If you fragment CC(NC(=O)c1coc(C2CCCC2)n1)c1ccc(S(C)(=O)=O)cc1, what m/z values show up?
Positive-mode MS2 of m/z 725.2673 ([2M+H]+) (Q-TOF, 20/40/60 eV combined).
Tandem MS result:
**5-30%** 121.065 / 164.071 / 183.048
**>30%** 181.098 / 363.137
CCS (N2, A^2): 251.5
